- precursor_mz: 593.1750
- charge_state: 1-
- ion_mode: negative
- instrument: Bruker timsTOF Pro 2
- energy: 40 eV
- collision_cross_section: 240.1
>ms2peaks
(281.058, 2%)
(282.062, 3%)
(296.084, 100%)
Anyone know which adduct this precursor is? [2M-H]-
Formula: C16H12FN3O2
